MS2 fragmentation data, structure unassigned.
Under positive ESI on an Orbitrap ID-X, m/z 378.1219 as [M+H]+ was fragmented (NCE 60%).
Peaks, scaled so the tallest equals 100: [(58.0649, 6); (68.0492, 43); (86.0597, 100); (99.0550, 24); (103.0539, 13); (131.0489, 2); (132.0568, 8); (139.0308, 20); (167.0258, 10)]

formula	C18H20ClN3O4
rdbe	10
smiles	CCc1nnc(C2CC(O)CN2C(=O)C2COc3ccc(Cl)cc3C2)o1
